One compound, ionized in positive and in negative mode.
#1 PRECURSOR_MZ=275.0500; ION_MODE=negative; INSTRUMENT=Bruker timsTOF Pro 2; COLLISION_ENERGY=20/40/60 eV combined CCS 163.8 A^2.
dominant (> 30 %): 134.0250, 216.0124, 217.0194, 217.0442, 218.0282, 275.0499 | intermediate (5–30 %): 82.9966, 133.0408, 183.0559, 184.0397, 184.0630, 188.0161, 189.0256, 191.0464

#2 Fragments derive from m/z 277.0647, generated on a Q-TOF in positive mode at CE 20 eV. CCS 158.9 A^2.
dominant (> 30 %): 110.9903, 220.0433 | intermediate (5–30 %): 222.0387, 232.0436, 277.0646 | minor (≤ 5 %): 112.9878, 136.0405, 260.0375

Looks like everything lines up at 276.0573 from 275.0500 as [M-H]-, 276.0574 from 277.0647 as [M+H]+ neutral.
Predicted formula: C13H12N2O3S. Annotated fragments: from the [M-H]- precursor, 218.0282 C11H8NO2S-, 217.0194 C11H7NO2S-, 216.0124 C11H6NO2S-, 189.0256 C10H7NOS-, 134.0250 C7H4NO2-. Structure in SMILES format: NC(=O)COc1cccc(NC(=O)c2ccsc2)c1.
